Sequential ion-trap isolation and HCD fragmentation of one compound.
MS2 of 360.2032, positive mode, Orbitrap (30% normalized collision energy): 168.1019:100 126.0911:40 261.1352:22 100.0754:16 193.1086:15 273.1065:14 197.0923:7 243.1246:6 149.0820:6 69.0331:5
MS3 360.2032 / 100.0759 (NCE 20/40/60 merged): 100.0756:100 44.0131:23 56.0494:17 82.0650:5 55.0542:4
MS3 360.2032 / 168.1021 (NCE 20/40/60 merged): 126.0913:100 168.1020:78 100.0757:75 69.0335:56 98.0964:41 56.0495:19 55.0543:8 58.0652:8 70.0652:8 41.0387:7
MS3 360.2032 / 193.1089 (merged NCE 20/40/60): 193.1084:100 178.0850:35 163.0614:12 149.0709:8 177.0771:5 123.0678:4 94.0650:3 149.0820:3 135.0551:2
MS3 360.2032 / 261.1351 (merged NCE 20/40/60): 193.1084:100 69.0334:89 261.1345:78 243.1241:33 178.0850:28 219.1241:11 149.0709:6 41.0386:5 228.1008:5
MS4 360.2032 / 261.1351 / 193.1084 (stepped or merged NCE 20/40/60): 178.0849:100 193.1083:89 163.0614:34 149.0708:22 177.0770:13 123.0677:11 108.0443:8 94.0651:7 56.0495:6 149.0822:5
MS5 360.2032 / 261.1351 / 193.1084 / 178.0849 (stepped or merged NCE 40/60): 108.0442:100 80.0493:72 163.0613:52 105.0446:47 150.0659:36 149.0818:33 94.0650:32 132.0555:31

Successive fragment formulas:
C18H26N5O3+, minus C13H16N4O2 gives C5H10NO+
C18H26N5O3+, minus C9H12N4O gives C9H14NO2+
C18H26N5O3+, minus C9H13NO2 gives C9H13N4O+
C18H26N5O3+, minus C5H9NO gives C13H17N4O2+, minus C4H4O gives C9H13N4O+, minus CH3 gives C8H10N4O+
Adduct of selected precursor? [M+H]+
What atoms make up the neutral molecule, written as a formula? C18H25N5O3
Enter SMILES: Cc1cc2c(c(NC(=O)CC(C)N3CCCCC3=O)nn2C)c(=O)n1C
